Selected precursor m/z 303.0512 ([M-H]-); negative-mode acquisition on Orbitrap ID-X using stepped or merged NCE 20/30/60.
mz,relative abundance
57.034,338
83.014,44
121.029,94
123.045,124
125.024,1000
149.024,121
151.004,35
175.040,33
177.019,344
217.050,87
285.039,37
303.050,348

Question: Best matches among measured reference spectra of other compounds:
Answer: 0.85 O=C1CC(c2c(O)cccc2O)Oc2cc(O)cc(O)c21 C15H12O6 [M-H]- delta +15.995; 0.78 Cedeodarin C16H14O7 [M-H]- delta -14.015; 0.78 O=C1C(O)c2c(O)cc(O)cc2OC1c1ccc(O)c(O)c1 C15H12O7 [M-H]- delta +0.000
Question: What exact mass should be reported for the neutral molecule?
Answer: 304.0583
Question: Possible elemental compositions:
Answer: C10H9N8O2P (-0.4 ppm), C15H12O7 (+0.6 ppm), C12H12F3N2O2P (-1.2 ppm), C14H10F2N4S (-3.1 ppm); 35 CHNOPSFCl formulas within 5 ppm
Question: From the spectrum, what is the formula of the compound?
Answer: C15H12O7
Question: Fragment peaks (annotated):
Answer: 177.019 C9H5O4-; 125.024 C6H5O3-; 123.045 C7H7O2-
Question: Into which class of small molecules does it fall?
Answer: Flavonoids / Flavans
Question: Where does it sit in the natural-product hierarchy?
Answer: Shikimates and Phenylpropanoids > Flavonoids
Question: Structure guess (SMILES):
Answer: O=C1c2c(O)cc(O)cc2OC(c2c(O)cccc2O)C1O
Question: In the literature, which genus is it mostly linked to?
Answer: Scutellaria
